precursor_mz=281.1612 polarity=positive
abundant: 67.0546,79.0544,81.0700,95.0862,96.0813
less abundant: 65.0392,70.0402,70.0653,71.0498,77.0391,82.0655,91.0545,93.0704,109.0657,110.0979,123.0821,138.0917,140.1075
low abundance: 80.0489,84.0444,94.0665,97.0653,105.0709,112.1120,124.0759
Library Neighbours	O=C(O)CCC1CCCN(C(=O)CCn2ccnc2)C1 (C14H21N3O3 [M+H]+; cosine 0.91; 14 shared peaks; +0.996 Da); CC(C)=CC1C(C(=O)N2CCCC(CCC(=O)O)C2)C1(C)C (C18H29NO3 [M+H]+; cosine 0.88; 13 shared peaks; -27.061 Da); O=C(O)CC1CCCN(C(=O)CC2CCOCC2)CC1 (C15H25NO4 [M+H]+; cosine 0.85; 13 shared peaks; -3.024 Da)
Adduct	[M+H]+
Formula	C13H20N4O3
Rdbe	6
Groups	carboxylic acid, amide, piperidine
Smiles	O=C(O)CCC1CCCN(C(=O)CCn2cncn2)C1
Instrument	Bruker timsTOF Pro 2
Collision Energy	60 eV
Ccs	156.8
